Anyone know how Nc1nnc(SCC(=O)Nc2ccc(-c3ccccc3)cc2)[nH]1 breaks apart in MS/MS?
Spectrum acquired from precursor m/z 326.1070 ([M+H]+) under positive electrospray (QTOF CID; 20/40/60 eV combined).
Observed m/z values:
Dominant [> 30 %]: 129.0235 [C3H5N4S+],157.0185 [C4H5N4OS+]. Intermediate [5–30 %]: 70.0401 [C2H4N3+],85.0508 [C2H5N4+],93.0576 [C6H7N+],170.0972 [C12H12N+],180.0821 [C13H10N+],326.1075 [C16H16N5OS+]. Minor [≤ 5 %]: 84.9855 [C2HN2S+],92.0497 [C6H6N+],115.0069 [C2H3N4S+],159.0142,167.0739 [C12H9N+],182.0971 [C13H12N+],210.0924 [C14H12NO+].
